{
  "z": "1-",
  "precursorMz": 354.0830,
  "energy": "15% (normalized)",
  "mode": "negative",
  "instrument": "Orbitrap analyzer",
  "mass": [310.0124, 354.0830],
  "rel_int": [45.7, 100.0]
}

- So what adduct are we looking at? [M+Cl]-
- Which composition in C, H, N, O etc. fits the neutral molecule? C13H16F3N3O3
- What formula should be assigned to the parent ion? C13H16ClF3N3O3-
